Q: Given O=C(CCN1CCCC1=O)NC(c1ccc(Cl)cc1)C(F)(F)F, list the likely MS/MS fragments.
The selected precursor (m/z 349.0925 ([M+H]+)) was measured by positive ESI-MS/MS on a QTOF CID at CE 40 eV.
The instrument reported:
70.0657	7	C4H8N+
98.0607	100	C5H8NO+
140.0711	12	C7H10NO2+
193.0034	6	C8H5ClF3+
CCS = 180.8
